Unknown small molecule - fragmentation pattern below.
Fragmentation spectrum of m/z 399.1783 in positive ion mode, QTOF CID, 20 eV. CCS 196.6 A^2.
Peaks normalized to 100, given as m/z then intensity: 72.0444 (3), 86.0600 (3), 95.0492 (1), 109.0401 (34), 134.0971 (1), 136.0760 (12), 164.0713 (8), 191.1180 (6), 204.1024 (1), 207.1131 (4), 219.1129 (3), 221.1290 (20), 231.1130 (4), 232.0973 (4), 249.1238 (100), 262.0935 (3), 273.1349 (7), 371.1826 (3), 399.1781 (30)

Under [M+H]+, neutral M equals 399.1783 - 1.0073 = 398.1710 Da.
Candidates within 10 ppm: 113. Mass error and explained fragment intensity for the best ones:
C16H23FN6O5 -0.9 ppm, 100%
C19H22N6O4 +1.9 ppm, 100%
C17H27N4O5P -2.2 ppm, 100%
Rather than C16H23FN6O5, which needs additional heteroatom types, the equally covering C19H22N6O4 is selected (+1.9 ppm, RDBE 12).
Fragment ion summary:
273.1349 C14H17N4O2+, loss of C5H6N2O2
249.1238 C13H17N2O3+, loss of C6H6N4O
221.1290 C12H17N2O2+, loss of C7H6N4O2
191.1180 C11H15N2O+, loss of C8H8N4O3
164.0713 C9H10NO2+, loss of C10H13N5O2
136.0760 C8H10NO+, loss of C11H13N5O3
109.0401 C5H5N2O+, loss of C14H18N4O3
Formula C19H22N6O4 - structure Cn1cc(-c2nc(C3COCCN3C(=O)c3noc4c3CCCCC4)no2)cn1.
